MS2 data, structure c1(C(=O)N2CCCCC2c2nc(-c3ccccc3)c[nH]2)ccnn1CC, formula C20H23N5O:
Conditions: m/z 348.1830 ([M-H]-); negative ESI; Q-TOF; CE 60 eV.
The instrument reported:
{"peaks": [[67.0303, 33.2, "C3H3N2-"], [116.0487, 4.5, "C8H6N-"], [143.0604, 2.3, "C9H7N2-"], [156.0683, 37.2, "C10H8N2-"], [157.0767, 17.0, "C10H9N2-"], [169.0762, 6.6, "C11H9N2-"], [180.0682, 5.7, "C12H8N2-"], [181.0770, 7.2, "C12H9N2-"], [182.0846, 100.0, "C12H10N2-"], [191.0600, 19.5], [193.0770, 72.1, "C13H9N2-"], [195.0915, 23.9, "C13H11N2-"], [206.0860, 2.6], [207.0922, 28.0, "C14H11N2-"], [209.1089, 81.5, "C14H13N2-"], [226.1351, 3.5, "C14H16N3-"], [252.1165, 8.2]]}
Collision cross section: 187.5
